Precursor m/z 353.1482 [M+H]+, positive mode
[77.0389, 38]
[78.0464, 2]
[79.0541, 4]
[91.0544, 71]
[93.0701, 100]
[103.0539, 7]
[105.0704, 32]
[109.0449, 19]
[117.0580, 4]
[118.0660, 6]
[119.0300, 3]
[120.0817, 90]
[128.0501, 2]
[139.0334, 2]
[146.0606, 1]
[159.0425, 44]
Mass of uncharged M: 352.1399
Molecular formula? C18H19F3N2O2
Motif-indicating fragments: 91.0544 = benzyl/tropylium; 77.0389 = phenyl
Substructure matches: methoxy, urea, benzene ring, trifluoromethyl
Predicted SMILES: COCc1ccccc1CNC(=O)NCc1cccc(C(F)(F)F)c1
Identify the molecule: 3-{[2-(methoxymethyl)phenyl]methyl}-1-{[3-(trifluoromethyl)phenyl]methyl}urea
Which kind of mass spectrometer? Bruker timsTOF Pro 2
CE: 60 eV
Collision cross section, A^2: 176.3
